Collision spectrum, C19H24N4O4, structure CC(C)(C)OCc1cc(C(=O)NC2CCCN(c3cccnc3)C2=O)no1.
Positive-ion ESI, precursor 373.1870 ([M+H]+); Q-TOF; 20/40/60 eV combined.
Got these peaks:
Low abundance (<5%): 289.130 | Less abundant (5-30%): 105.046; 107.061; 175.088; 218.093 | Abundant (>30%): 147.093; 317.125; 373.187
CCS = 203.9
